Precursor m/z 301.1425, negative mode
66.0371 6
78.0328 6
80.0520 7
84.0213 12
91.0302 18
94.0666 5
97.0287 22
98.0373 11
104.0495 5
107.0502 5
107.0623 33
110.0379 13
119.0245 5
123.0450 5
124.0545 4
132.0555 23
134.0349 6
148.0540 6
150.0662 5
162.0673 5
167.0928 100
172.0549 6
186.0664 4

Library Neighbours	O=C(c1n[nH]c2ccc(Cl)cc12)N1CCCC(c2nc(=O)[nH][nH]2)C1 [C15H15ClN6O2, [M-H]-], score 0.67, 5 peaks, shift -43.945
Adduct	[M-H]-
Formula	C14H18N6O2
Smiles	N(C)c1ccc(C(=O)N2CCCCC2c2nc(=O)[nH][nH]2)cn1
Instrument	Bruker timsTOF Pro 2
Collision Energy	60 eV
Ccs	178.0
